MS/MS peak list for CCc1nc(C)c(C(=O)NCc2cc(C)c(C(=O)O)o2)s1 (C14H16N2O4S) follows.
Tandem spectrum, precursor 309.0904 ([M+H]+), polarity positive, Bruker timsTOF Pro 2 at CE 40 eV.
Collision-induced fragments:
139.0393, 1.00 [C7H7O3+]
154.0325, 0.46 [C7H8NOS+]
111.0445, 0.36 [C6H7O2+]
171.0591, 0.25 [C7H11N2OS+]
128.0533, 0.23 [C6H10NS+]
93.0341, 0.21 [C6H5O+]
126.0377, 0.20 [C6H8NS+]
83.0499, 0.12 [C5H7O+]
CCS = 170.5
